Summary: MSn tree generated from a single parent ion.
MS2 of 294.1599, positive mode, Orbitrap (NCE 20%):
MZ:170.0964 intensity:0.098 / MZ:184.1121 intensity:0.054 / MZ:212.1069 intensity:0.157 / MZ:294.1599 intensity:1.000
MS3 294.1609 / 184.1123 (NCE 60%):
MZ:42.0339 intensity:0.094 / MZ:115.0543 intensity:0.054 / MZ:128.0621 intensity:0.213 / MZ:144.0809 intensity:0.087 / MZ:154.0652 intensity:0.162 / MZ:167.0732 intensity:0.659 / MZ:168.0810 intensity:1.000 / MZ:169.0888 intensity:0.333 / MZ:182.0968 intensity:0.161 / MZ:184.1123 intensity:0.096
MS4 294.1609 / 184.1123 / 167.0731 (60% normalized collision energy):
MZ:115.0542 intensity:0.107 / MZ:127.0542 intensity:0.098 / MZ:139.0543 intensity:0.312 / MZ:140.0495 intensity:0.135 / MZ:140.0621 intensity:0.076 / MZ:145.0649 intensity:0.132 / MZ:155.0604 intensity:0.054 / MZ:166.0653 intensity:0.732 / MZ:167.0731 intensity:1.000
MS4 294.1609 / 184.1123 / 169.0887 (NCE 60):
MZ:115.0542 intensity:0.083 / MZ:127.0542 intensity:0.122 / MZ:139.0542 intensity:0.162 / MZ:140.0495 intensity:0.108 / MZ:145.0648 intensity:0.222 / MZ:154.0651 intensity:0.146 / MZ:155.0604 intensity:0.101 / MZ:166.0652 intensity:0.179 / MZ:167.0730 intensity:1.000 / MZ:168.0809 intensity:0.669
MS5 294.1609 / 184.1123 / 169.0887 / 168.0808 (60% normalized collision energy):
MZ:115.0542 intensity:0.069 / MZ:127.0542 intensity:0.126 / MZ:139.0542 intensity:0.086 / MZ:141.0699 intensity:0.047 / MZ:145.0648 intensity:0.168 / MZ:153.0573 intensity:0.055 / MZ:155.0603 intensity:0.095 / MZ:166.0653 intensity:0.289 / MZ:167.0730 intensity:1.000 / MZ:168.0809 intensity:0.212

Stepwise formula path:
C18H20N3O+, minus C5H6N2O gives C13H14N+, minus CH5 gives C12H9N+
C18H20N3O+, minus C5H6N2O gives C13H14N+, minus CH3 gives C12H11N+, minus H gives C12H10N+
Adduct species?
[M+H]+
Which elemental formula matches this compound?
C18H19N3O
Identify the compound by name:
ondansetron
Suggested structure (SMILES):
Cc1nccn1CC1CCc2c(c3ccccc3n2C)C1=O
